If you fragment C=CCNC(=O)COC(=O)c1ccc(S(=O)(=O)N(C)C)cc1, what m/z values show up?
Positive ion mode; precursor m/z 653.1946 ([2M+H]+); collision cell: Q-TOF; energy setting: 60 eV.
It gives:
|mz|RA|Annotation|
|---:|---:|---:|
|148.0764|54|C9H10NO+|
|212.0383|100|C9H10NO3S+|
|213.0305|2||
|213.0375|10||
